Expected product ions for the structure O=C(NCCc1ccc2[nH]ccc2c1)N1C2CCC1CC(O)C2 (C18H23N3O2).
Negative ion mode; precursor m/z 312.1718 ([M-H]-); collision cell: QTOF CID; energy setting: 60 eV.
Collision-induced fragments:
116.051 : 9 "C8H6N-"
129.059 : 100 "C9H7N-"
130.066 : 88 "C9H8N-"
142.066 : 21 "C10H8N-"
159.093 : 10 "C10H11N2-"
185.075 : 2
228.117 : 2
CCS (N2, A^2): 171.6
